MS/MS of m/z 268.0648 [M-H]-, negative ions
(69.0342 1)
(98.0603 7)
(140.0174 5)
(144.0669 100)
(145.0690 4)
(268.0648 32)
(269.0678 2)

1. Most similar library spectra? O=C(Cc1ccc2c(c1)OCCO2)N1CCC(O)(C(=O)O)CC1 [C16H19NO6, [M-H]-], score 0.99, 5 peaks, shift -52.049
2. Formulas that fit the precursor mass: C12H15NO4S (-0.4 ppm), C11H13FN3O2P (-3.2 ppm), C9H13F2NO6 (+3.7 ppm); 25 CHNOPSFCl formulas within 10 ppm
3. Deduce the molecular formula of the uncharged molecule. C12H15NO4S
4. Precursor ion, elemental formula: C12H14NO4S-
5. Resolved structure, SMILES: O=C(Cc1ccsc1)N1CCC(O)(C(=O)O)CC1
6. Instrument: Bruker timsTOF Pro 2
7. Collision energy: stepped 20/40/60 eV
8. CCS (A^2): 175.2
